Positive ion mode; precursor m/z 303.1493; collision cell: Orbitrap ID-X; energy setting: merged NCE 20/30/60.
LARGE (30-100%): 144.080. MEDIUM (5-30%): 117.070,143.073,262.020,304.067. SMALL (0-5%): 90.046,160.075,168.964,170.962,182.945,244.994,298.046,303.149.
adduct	[M+H-H2O]+
formula	C20H20N2O2
smiles	O=C(CCC(=O)c1ccccc1)NCCc1c[nH]c2ccccc12
name	N-[2-(1H-indol-3-yl)ethyl]-4-oxo-4-phenylbutanamide
